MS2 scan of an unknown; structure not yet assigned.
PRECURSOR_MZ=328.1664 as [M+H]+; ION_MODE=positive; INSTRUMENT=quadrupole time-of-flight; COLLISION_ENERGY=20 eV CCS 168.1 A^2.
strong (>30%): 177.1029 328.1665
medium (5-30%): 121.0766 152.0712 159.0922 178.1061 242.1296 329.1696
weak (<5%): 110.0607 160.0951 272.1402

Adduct [M+H]+ -> M = 328.1664 - 1.0073 = 327.1591 Da
Mass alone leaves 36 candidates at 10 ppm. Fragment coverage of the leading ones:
C18H21N3O3 +2.5 ppm, 88%
C13H22ClN7O +5.2 ppm, 89%
C12H22N7O2P +5.7 ppm, 89%
C11H18FN9O2 +7.3 ppm, 89%
Equal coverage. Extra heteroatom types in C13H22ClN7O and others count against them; C18H21N3O3 stands (+2.5 ppm, RDBE 10).
Main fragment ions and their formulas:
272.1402 C15H18N3O2+, loss of C3H4O
242.1296 C14H16N3O+, loss of C4H6O2
177.1029 C10H13N2O+, loss of C8H9NO2
159.0922 C10H11N2+, loss of C8H11NO3
152.0712 C8H10NO2+, loss of C10H12N2O
121.0766 C7H9N2+, loss of C11H13NO3
110.0607 C6H8NO+, loss of C12H14N2O2
Structural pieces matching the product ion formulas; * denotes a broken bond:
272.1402 *CN(C(=O)CCc1c(C)noc1C)c1ccccc1N*
177.1029 *N1CC(C)C(=O)Nc2ccccc21
152.0712 *C(=O)CCc1c(C)noc1C
110.0607 *Cc1c(C)noc1C
Structure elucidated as O=C1Nc2ccccc2N(C(=O)CCc2c(C)noc2C)CC1C; its formula is C18H21N3O3.
